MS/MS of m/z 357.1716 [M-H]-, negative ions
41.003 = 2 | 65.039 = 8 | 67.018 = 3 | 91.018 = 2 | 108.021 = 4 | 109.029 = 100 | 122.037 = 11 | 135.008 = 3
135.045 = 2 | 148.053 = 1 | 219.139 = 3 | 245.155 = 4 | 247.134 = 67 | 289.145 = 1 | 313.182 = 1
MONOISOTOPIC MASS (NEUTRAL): 358.1780
Formula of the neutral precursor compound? C21H26O5
Rings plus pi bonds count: 9
Class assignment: Organic oxygen compounds > Organooxygen compounds
Assign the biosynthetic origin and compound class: Polyketides > Aromatic polyketides > Catechols with side chains
Which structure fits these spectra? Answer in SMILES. O=C(CCCCCCCCc1ccc(O)c(O)c1)c1c(O)cccc1O
What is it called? Malabaricone C
Organisms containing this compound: Myristica fragrans, Myristica malabarica and others
Instrument: Orbitrap ID-X
Energy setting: 60% (normalized)
